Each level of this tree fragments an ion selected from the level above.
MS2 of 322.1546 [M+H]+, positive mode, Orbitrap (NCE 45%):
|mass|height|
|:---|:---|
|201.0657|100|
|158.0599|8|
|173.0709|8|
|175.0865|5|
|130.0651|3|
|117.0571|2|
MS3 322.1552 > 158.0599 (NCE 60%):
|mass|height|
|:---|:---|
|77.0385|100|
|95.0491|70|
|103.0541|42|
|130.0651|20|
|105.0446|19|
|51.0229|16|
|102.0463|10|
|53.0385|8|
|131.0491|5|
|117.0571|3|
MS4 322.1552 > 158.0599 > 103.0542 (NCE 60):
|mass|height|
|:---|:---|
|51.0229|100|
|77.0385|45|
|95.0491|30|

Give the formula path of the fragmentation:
C19H20N3O2+ -(C9H12N2O)-> C10H8NO+ -(C2HNO)-> C8H7+
Provide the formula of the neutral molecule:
C19H19N3O2
Assigned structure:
O=C(NCCc1ccccc1)NCc1ccc(-c2ccco2)nc1
